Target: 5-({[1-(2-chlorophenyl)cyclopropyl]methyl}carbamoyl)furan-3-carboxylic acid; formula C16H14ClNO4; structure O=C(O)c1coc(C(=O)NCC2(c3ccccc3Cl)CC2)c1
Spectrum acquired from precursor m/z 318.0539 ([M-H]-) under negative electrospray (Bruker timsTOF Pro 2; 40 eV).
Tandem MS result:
[81.023,5] [C4H3NO-]
[94.031,4] [C5H4NO-]
[95.037,18] [C5H5NO-]
[110.025,100] [C5H4NO2-]
[115.055,4] [C9H7-]
[123.032,44] [C6H5NO2-]
[140.051,4]
[142.064,3]
[151.032,18] [C9H8Cl-]
[167.086,18]
[182.060,16]
[182.098,4]
[192.080,4] [C14H10N-]
[195.070,6]
[204.060,4] [C12H11ClN-]
[206.038,15] [C11H9ClNO-]
[208.076,32] [C14H10NO-]
[210.093,62] [C14H12NO-]
[220.019,6]
